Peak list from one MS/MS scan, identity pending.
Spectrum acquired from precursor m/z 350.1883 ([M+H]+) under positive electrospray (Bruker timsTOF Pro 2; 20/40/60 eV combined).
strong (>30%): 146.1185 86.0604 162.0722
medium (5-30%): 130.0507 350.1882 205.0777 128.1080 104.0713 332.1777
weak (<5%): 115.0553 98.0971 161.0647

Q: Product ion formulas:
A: 205.0777 C11H10FN2O+; 162.0722 C10H9FN+; 146.1185 C7H16NO2+; 128.1080 C7H14NO+; 86.0604 C4H8NO+
Q: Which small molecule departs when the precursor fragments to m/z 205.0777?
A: C7H15NO2
Q: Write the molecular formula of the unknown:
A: C18H24FN3O3
Q: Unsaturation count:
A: 8
Q: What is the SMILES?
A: CC(O)CC1COCCN1C(=O)NCCc1c[nH]c2cc(F)ccc12
Q: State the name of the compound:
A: N-[2-(6-fluoro-1H-indol-3-yl)ethyl]-3-(2-hydroxypropyl)morpholine-4-carboxamide
